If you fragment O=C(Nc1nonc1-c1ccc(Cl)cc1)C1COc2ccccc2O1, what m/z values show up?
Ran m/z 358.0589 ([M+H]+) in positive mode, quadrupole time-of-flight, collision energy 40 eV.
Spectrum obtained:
77.0388 5
79.0541 5
107.0497 21
109.0286 2
111.0001 25
135.0446 100
137.0030 5
138.9964 13
154.0063 10
167.0142 7
219.0326 3
220.0391 5
CCS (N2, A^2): 172.7
